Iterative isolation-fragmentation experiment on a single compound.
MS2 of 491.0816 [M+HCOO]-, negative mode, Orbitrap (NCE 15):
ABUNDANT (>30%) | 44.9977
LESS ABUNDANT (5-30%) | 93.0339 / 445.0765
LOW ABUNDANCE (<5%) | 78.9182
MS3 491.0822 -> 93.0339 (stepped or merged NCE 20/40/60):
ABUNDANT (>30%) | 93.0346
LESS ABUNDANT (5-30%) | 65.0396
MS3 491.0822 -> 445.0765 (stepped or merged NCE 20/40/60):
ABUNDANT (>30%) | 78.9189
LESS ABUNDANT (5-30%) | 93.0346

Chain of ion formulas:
C22H24BrN2O6- -(C16H19BrN2O5)-> C6H5O-
C22H24BrN2O6- -(CH2O2)-> C21H22BrN2O4-
1. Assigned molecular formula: C21H23BrN2O4
2. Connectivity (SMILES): COc1ccc(Br)c(C(=O)NCC2CCN(C(=O)Oc3ccccc3)CC2)c1
